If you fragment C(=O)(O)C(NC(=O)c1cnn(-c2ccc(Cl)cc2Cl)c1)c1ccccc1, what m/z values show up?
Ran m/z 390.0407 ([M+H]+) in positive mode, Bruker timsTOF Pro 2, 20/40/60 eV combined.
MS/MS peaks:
-----
• 106.0654;201 <C7H8N+>
• 171.9714;85
• 176.0140;124
• 183.9713;87
• 204.0084;71
• 210.9829;50 <C9H5Cl2N2+>
• 212.9747;52
• 238.9778;1000 <C10H5Cl2N2O+>
-----
Ion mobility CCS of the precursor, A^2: 193.5
